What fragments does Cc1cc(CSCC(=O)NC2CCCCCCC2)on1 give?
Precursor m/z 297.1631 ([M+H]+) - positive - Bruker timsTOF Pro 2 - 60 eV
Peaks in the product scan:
68.052(0.04) <C4H6N+>
73.013(0.03) <C3H5S+>
84.045(0.07) <C4H6NO+>
96.045(0.99) <C5H6NO+>
97.053(1.00) <C5H7NO+>
100.023(0.11) <C4H6NS+>
101.007(0.04) <C4H5OS+>
128.017(0.25) <C5H6NOS+>
